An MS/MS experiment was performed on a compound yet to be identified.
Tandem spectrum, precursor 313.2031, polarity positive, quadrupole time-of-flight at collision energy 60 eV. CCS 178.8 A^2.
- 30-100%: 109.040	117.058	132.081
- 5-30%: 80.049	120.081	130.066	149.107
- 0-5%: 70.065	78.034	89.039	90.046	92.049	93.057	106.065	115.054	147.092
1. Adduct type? [M+H]+
2. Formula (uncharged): C18H24N4O
3. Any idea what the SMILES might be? Cc1cc(C(=O)N2CCCC2c2ccccn2)nn1C(C)(C)C
